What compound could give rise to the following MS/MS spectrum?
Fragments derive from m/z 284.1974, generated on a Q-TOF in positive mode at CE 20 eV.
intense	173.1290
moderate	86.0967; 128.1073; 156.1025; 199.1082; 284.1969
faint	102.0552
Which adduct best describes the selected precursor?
[M+H]+
Major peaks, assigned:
173.1290 C8H17N2O2+, 156.1025 C8H14NO2+, 86.0967 C5H12N+
m/z 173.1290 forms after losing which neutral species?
C6H9NO
Which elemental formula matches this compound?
C14H25N3O3
Which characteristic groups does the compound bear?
amide, methoxy, urea, piperidine
Annotation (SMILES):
COCC(=O)N1CCC(NC(=O)NC2CCCC2)CC1
